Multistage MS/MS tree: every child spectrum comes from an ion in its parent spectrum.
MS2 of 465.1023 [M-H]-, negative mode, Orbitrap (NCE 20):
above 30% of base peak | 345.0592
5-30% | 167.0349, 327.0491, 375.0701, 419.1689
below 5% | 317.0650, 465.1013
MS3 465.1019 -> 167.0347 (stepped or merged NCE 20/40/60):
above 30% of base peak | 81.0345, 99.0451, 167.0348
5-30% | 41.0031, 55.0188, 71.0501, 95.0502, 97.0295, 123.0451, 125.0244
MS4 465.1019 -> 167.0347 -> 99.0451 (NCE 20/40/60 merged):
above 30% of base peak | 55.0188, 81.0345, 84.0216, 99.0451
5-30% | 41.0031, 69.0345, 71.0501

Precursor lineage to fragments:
C21H21O12- -(C13H14O8)-> C8H7O4- -(C3O2)-> C5H7O2-
Q: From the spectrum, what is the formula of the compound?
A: C21H22O12
Q: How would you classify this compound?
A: Flavonoids / Flavonoid glycosides
Q: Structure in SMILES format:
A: O=C1c2c(cc(O)c(C3OC(CO)C(O)C(O)C3O)c2O)OC(c2ccc(O)c(O)c2)C1O
Q: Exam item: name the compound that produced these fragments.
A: Ulmoside A
